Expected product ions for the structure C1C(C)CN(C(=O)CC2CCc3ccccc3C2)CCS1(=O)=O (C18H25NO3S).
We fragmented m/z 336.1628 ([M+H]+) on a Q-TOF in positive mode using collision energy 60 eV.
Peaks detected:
    129.070(999)
    128.063(344)
    127.055(127)
    91.055(28)
